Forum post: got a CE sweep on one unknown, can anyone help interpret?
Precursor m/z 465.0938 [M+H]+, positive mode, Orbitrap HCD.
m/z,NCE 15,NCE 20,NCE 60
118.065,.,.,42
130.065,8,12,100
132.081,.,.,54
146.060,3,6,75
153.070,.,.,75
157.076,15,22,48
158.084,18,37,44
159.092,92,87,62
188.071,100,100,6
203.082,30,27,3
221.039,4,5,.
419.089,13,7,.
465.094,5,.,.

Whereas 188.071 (C11H10NO2+) is the most intense fragment under gentle conditions, 130.065 (C9H8N+) prevails under harsh ones.
Fragments: 419.089 C23H19N2O2S2+; 203.082 C11H11N2O2+; 188.071 C11H10NO2+; 159.092 C10H11N2+; 158.084 C10H10N2+; 157.076 C10H9N2+; 132.081 C9H10N+; 130.065 C9H8N+
Formula: C24H20N2O4S2
Smiles: Cc1ccc(C#Cc2ccc(S(=O)(=O)NC(Cc3c[nH]c4ccccc34)C(=O)O)s2)cc1
